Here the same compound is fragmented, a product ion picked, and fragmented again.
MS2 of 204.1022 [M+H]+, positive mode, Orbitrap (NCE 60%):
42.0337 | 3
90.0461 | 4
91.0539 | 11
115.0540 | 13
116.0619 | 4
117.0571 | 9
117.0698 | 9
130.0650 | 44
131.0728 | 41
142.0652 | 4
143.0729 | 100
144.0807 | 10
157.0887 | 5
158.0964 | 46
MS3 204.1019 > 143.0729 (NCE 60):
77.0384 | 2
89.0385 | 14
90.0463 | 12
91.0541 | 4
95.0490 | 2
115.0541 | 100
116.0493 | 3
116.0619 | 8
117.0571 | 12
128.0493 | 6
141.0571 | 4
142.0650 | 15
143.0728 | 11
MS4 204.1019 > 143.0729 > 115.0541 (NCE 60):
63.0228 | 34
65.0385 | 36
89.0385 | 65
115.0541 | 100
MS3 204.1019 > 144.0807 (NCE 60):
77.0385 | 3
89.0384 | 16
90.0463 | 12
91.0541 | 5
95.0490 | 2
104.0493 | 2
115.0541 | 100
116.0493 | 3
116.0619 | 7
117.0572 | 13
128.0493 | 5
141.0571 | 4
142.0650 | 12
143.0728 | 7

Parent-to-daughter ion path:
C12H14NO2+ -(C2H5O2)-> C10H9N+ -(CH2N)-> C9H7+
C12H14NO2+ -(C2H4O2)-> C10H10N+
Which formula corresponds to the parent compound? C12H13NO2
Predicted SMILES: CC(C(=O)O)c1cn(C)c2ccccc12
